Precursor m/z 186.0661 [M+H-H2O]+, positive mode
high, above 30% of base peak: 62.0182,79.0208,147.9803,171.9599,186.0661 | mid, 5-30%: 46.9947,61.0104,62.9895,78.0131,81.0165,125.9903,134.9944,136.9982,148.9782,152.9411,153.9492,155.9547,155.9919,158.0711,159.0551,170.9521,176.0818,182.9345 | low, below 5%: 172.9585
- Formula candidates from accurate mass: C10H9N3O2 (-0.4 ppm), C5H10ClN7 (+3.8 ppm), C5H12F3N3S (-5.0 ppm); 4 CHNOPSFCl formulas within 5 ppm
- So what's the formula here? C10H9N3O2
- Calculated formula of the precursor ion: C10H8N3O+
- Which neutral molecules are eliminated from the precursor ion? CO (carbon monoxide) to 158.0711
- Tentative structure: c1ccnc(-c2cnn(C)c2)c1C(=O)O
- Instrument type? Orbitrap ID-X
- Collision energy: 20% (normalized)
